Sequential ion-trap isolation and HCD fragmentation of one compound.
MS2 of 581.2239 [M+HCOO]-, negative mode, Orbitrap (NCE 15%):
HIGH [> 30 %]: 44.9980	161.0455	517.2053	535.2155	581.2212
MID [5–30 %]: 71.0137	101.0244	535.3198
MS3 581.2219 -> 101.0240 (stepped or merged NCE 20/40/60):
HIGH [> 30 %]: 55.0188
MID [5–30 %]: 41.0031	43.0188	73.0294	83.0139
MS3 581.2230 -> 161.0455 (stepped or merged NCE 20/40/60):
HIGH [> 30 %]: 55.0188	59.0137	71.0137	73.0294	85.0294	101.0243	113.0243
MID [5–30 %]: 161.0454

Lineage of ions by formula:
C28H37O13- -(C24H32O10)-> C4H5O3-
C28H37O13- -(C22H28O8)-> C6H9O5-
Chemical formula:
C27H36O11
State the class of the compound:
2-arylbenzofuran flavonoids
Annotation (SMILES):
COc1ccc(C2Oc3c(OC)cc(CCCO)cc3C2COC2OC(CO)C(O)C(O)C2O)cc1OC
